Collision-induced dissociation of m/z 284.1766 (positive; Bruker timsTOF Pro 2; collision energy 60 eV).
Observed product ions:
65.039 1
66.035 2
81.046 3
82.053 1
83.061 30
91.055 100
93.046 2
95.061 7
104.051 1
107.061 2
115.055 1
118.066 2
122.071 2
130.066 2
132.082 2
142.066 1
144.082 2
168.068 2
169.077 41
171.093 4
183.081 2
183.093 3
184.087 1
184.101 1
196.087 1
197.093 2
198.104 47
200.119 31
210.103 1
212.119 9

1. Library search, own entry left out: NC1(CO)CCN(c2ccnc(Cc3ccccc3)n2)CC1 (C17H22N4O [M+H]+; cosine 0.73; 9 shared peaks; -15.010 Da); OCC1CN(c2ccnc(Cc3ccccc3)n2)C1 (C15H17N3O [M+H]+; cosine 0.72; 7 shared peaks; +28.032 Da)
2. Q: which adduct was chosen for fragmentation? [M+H]+
3. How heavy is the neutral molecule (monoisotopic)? 283.1685
4. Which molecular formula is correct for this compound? C17H21N3O
5. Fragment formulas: 212.119 C13H14N3+, 200.119 C12H14N3+, 198.104 C12H12N3+, 171.093 C11H11N2+, 169.077 C11H9N2+, 95.061 C5H7N2+, 91.055 C7H7+, 81.046 C4H5N2+
6. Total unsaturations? 9
7. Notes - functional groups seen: benzene ring; pyrimidine
8. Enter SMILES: CN(CC1CCOC1)c1ccnc(Cc2ccccc2)n1
9. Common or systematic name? 2-benzyl-N-methyl-N-[(oxolan-3-yl)methyl]pyrimidin-4-amine
